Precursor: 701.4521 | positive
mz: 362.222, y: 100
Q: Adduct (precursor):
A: [2M+Na]+
Q: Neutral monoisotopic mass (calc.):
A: 339.2311
Q: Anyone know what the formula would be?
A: C21H29N3O
Q: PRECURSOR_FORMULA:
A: C42H58N6NaO2+
Q: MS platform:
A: Bruker timsTOF Pro 2
Q: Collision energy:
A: 60 eV
Q: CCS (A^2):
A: 266.9
